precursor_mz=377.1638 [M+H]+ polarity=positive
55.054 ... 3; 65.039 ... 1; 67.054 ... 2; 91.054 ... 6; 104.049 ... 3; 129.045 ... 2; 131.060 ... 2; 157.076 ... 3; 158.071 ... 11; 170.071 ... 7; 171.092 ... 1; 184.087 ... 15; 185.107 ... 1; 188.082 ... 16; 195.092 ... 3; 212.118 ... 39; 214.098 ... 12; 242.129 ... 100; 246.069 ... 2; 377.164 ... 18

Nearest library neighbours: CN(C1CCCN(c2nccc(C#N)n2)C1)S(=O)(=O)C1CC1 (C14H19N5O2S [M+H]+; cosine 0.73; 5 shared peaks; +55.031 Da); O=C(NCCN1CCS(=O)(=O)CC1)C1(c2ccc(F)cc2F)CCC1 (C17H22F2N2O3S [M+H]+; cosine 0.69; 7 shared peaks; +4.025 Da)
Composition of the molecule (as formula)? C18H24N4O3S
Precursor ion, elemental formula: C18H25N4O3S+
Major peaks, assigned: 242.129 C14H16N3O+; 214.098 C12H12N3O+; 212.118 C13H14N3+; 188.082 C10H10N3O+; 184.087 C11H10N3+
Annotated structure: N(C)(C1CCCN(c2nc3c(cc2C#N)COCC3)C1)S(=O)(=O)C1CC1
Instrument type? Orbitrap ID-X, MSn scans merged into one pseudo-MS2
Energy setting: NCE 20/30/40/60 merged
